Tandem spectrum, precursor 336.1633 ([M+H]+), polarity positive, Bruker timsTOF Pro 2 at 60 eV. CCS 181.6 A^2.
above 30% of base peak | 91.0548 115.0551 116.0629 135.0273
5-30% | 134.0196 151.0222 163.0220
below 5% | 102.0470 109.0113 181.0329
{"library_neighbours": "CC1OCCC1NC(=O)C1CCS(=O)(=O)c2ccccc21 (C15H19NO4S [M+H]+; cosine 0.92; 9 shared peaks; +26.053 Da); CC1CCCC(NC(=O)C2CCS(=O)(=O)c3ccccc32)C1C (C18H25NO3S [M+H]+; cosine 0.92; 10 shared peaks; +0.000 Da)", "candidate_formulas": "C18H25NO3S (+1.5 ppm), C10H21F4N5O3 (-6.1 ppm), C10H22ClN9O2 (-7.4 ppm); 38 CHNOPSFCl formulas within 10 ppm", "formula": "C18H25NO3S", "precursor_ion": "C18H26NO3S+", "fragments": "135.0273 C8H7S+; 134.0196 C8H6S+; 116.0629 C9H8+; 115.0551 C9H7+; 91.0548 C7H7+", "smiles": "N(C(=O)C1CCS(=O)(=O)c2ccccc21)C1CCC(C)C(C)C1"}
